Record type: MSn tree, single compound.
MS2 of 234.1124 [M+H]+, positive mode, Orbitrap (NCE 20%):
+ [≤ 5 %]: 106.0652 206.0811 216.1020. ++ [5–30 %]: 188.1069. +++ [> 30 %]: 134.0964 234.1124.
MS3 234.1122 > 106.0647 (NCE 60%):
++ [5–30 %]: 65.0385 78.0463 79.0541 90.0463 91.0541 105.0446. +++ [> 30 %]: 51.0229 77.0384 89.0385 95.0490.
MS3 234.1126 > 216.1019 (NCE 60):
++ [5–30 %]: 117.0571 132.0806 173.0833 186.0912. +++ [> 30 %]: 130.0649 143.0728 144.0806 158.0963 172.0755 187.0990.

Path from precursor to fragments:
C13H16NO3+ -(C6H8O3)-> C7H8N+
C13H16NO3+ -(H2O)-> C13H14NO2+
- Formula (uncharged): C13H15NO3
- Resolved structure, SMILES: CCc1ccccc1N1CC(C(=O)O)CC1=O
